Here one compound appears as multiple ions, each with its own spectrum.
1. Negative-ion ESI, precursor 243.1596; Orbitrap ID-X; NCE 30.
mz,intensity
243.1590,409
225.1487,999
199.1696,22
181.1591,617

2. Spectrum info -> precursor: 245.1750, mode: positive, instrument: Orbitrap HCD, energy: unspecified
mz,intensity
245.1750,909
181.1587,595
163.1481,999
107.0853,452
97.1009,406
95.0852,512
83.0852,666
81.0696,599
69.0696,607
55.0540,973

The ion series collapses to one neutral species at 244.1669 from 243.1596 as [M-H]-; 244.1677 from 245.1750 as [M+H]+.
Molecular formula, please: C13H24O4
Label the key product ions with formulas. from the [M-H]- precursor, 225.1487 C13H21O3-, 181.1591 C12H21O-
What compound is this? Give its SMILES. C(=O)(O)CCCCCCCCCCCC(=O)O
Exam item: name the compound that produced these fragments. Tridecanedioic acid
